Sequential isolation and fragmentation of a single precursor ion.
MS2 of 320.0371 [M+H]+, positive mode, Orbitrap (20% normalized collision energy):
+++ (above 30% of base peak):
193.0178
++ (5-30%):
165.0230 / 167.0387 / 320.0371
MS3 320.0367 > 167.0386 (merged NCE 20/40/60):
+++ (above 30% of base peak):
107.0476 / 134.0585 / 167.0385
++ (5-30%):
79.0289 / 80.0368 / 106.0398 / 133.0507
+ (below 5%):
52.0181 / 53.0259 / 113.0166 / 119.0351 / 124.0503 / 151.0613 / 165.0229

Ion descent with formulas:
C13H11ClN5OS+ -(C7H4ClNO)-> C6H7N4S+
FORMULA: C13H10ClN5OS
SMILES: O=C(CSc1ncnc2nc[nH]c12)Nc1ccccc1Cl
